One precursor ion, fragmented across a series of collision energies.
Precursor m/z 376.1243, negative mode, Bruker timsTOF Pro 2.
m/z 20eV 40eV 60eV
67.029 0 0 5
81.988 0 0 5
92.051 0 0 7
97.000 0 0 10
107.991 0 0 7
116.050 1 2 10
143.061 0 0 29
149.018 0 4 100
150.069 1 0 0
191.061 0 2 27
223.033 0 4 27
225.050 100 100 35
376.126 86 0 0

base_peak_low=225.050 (C13H9N2S-); base_peak_high=149.018 (C7H5N2S-)
1. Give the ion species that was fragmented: [M-H]-
2. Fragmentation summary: 225.050 C13H9N2S-, 223.033 C13H7N2S-, 149.018 C7H5N2S-, 143.061 C9H7N2-
3. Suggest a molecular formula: C20H19N5OS
4. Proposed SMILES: c1c(C(=O)NCCCn2ccnc2)c(-c2cccs2)nn1-c1ccccc1
5. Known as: N-[3-(1H-imidazol-1-yl)propyl]-1-phenyl-3-(thiophen-2-yl)-1H-pyrazole-4-carboxamide
